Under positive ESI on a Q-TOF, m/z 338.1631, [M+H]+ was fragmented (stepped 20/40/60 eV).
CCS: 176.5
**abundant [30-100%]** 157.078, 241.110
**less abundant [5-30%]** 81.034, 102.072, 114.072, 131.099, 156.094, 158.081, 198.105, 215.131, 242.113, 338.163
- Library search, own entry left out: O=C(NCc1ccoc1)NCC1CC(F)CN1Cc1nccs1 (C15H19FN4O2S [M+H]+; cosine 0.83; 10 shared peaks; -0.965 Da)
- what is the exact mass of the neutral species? 337.1550
- Which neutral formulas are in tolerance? C15H20FN5O3 (+2.4 ppm), C15H23N5O2S (-4.2 ppm), C9H22F3N5O5 (-4.4 ppm), C13H17F2N9 (-5.0 ppm), C9H21FN9O2P (+5.5 ppm); 38 CHNOPSFCl formulas within 10 ppm
- Anyone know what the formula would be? C15H20FN5O3
- Which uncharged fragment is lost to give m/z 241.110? C5H7NO
- In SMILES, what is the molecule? Cc1nc(CN2CC(F)CC2CNC(=O)NCc2ccco2)no1
